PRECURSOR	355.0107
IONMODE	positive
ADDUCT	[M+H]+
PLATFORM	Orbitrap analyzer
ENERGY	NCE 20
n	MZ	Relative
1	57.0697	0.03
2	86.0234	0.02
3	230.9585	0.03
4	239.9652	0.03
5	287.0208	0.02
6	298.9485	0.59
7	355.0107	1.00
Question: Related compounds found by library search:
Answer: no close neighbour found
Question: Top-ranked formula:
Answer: C14H15BrN2O2S
Question: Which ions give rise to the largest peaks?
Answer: 298.9485 C10H8BrN2O2S+; 57.0697 C4H9+
Question: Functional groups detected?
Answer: thioether; benzene ring; pyrimidine; aryl bromide
Question: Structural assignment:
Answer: CC(C)CSc1nc(O)cc(=O)n1-c1ccc(Br)cc1
